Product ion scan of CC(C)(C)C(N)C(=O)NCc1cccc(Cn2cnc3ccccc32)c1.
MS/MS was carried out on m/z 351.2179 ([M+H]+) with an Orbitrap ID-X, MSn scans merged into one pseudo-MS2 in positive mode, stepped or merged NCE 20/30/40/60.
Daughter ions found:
strong (>30%): 105.0697 [C8H9+] 120.0806 [C8H10N+] 205.1698 [C13H21N2+] 238.1337 [C15H16N3+] 351.2172 [C21H27N4O+]
medium (5-30%): 86.0961 [C5H12N+] 95.0490 [C6H7O+] 233.1648 [C14H21N2O+]
